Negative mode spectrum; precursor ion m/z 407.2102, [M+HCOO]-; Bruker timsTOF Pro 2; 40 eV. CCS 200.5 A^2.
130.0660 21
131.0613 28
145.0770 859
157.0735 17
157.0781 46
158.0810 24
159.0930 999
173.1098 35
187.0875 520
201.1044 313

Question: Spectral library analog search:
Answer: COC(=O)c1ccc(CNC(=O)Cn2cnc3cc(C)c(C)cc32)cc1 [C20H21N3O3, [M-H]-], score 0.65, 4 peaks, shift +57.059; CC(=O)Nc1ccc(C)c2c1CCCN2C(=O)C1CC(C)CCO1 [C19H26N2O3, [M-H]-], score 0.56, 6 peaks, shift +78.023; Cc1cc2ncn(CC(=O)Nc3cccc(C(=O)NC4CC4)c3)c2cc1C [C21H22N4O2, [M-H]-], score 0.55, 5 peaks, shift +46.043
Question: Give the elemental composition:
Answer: C22H26N4O
Question: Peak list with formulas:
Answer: 201.1044 C12H13N2O-, 187.0875 C11H11N2O-, 159.0930 C10H11N2-, 157.0781 C10H9N2-, 145.0770 C9H9N2-
Question: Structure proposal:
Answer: CCCc1nc2ccccc2n1CC(O)Cn1cnc2cc(C)c(C)cc21
